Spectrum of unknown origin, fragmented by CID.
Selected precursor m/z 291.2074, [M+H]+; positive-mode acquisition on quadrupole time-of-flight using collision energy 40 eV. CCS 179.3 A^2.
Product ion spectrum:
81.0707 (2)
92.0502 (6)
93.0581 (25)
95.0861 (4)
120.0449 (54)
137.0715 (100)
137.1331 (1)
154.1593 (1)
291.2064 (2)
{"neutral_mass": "290.1994", "precursor_ion": "C17H27N2O2+", "fragments": "137.0715 C7H9N2O+; 120.0449 C7H6NO+; 95.0861 C7H11+; 93.0581 C6H7N+; 92.0502 C6H6N+", "formula": "C17H26N2O2", "rdbe": "6", "groups": "amide, alcohol, pyridine", "smiles": "CC1CC(C)(C)CC(CO)(NC(=O)Cc2cccnc2)C1"}
